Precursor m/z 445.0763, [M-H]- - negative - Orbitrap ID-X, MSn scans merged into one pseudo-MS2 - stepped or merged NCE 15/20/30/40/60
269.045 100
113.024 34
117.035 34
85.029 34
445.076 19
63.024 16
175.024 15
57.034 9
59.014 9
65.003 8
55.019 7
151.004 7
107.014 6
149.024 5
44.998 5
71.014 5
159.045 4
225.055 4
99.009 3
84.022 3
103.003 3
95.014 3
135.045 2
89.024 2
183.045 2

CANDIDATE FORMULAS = C18H21ClF5O3P (-0.3 ppm), C25H16ClFN2O3 (+0.5 ppm), C14H21ClF2N4O6S (-0.6 ppm), C21H18O11 (-3.0 ppm), C19H18ClF3N2O5 (-4.6 ppm); 183 CHNOPSFCl formulas within 5 ppm
FORMULA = C21H18O11
FRAGMENTS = 269.045 C15H9O5-; 175.024 C6H7O6-; 117.035 C8H5O-; 113.024 C5H5O3-; 85.029 C4H5O2-; 63.024 C5H3-; 59.014 C2H3O2-; 57.034 C3H5O-
NAME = apigenin-7-O-glucuronide
SMILES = O=C(O)C1OC(Oc2cc(O)c3c(=O)cc(-c4ccc(O)cc4)oc3c2)C(O)C(O)C1O
REPORTED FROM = Tanacetum parthenium, Scutellaria baicalensis, Scutellaria albida, Salvia fruticosa and others
